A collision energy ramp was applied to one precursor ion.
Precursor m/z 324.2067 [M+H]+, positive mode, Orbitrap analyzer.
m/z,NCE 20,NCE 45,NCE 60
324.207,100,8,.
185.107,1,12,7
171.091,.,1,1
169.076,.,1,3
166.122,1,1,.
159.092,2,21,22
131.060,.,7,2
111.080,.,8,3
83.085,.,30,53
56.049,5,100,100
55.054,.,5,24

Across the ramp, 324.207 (C20H26N3O+) is the base peak at the low end and 56.049 (C3H6N+) at the high end.
{"fragments": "185.107 C12H13N2+, 159.092 C10H11N2+, 83.085 C6H11+, 56.049 C3H6N+, 55.054 C4H7+", "formula": "C20H25N3O", "smiles": "O=C(CC1CCCC1)N1CC(n2c(C3CC3)nc3ccccc32)C1"}
